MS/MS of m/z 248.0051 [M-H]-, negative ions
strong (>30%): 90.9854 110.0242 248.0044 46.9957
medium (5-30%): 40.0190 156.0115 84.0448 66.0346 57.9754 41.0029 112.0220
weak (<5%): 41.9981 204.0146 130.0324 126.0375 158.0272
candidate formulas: C9H10ClFNO2P (+0.8 ppm), C5H9F2NO6S (+2.1 ppm), C8H11NO4S2 (-2.3 ppm), C8H6ClF2N3O2 (+2.9 ppm); 15 CHNOPSFCl formulas within 5 ppm
formula: C8H11NO4S2
precursor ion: C8H10NO4S2-
class: Amino acids, peptides, and analogues
smiles: O=C(O)CSCC(=O)NC1CCSC1=O
name: Erdosteine
instrument: Orbitrap ID-X, MSn scans merged into one pseudo-MS2
collision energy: merged NCE 15/20/40/60
